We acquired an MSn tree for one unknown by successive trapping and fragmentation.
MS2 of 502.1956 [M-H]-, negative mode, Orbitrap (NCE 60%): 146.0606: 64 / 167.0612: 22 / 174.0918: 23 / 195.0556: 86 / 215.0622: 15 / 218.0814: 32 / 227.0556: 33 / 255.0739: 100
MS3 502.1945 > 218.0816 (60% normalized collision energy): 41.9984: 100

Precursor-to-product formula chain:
C26H27F3N3O4- -(C14H15F3N2O)-> C12H12NO3-
{"formula": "C26H28F3N3O4", "smiles": "CCCC(Oc1cc(C)c(-n2cc(C(F)(F)F)cn2)c(C)c1)c1ccc(C(=O)NCCC(=O)O)cc1", "name": "glucagon receptor antagonists-4"}
